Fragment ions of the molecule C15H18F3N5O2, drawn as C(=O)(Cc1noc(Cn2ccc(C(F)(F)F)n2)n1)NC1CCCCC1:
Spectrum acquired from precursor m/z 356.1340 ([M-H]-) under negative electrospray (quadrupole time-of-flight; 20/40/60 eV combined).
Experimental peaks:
87.005 2; 135.018 100; 147.031 2; 216.027 6; 220.110 6; 356.136 8
